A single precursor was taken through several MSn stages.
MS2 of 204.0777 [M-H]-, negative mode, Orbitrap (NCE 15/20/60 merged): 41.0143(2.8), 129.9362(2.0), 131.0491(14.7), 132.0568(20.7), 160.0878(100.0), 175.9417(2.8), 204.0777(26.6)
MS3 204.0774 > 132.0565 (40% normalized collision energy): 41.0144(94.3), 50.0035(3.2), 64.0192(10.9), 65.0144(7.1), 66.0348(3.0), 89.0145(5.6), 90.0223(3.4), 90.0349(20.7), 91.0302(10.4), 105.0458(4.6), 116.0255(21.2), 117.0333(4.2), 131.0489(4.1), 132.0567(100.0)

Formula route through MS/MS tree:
C10H10N3O2- -(C3H4O2)-> C7H6N3-
FORMULA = C10H11N3O2
SMILES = CCn1ncc2cc(C(=O)O)c(C)nc21
